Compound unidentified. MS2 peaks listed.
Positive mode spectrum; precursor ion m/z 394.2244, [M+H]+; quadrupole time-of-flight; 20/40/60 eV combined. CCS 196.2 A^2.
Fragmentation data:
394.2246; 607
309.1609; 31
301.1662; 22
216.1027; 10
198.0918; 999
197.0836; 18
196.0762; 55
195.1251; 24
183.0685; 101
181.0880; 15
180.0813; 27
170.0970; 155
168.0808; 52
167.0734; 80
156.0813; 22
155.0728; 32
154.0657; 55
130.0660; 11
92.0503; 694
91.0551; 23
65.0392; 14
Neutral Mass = 393.2165
Formula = C22H27N5O2
Rdbe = 12
Groups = tertiary amine, aniline nitrogen, benzene ring, pyridine, piperidine
Name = N,N-dimethyl-5-[1-({2-[(pyridin-3-yl)methoxy]phenyl}methyl)piperidin-3-yl]-1,2,4-oxadiazol-3-amine
Smiles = CN(C)c1noc(C2CCCN(Cc3ccccc3OCc3cccnc3)C2)n1
